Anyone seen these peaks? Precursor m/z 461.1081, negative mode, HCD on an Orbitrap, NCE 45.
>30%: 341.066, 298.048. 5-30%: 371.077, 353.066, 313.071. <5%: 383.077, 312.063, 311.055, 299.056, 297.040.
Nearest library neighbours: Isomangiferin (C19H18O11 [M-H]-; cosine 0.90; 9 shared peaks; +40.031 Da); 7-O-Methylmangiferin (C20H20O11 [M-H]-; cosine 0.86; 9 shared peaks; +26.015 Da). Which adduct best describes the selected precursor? [M-H]-. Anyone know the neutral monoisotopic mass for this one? 462.1162. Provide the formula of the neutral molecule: C22H22O11. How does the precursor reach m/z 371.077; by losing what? C3H6O3. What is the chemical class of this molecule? Flavonoids. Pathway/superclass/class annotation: Shikimates and Phenylpropanoids / Flavonoids. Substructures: phenol; alcohol; methoxy; benzene ring. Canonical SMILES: c1(OC)cc(-c2cc(=O)c3c(O)c(C4OC(CO)C(O)C(O)C4O)c(O)cc3o2)ccc1O. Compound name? Isoscoparin. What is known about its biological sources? Isatis tinctoria, Gentiana sino-ornata, Gentiana orbicularis, Gentiana lutea, among others.
